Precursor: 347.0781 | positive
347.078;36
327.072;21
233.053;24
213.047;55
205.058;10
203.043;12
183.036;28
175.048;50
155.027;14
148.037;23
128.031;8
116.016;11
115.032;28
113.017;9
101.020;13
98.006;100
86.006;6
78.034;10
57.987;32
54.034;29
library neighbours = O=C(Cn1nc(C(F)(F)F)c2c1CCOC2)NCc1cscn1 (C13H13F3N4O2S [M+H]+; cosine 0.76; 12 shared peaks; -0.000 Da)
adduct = [M+H]+
candidate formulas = C11H10N10O2S (-0.2 ppm), C11H15F4N2O4P (+0.8 ppm), C13H13F3N4O2S (-0.9 ppm), C14H14F3N2O3P (+4.1 ppm); 55 CHNOPSFCl formulas within 5 ppm
formula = C13H13F3N4O2S
fragments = 213.047 C9H7F2N2O2+; 175.048 C7H6F3N2+; 98.006 C4H4NS+
name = N-[(1,3-thiazol-2-yl)methyl]-2-[3-(trifluoromethyl)-1H,4H,6H,7H-pyrano[4,3-c]pyrazol-1-yl]acetamide
smiles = O=C(Cn1nc(C(F)(F)F)c2c1CCOC2)NCc1nccs1
instrument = Orbitrap ID-X, MSn scans merged into one pseudo-MS2
collision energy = merged NCE 20/30/40/60
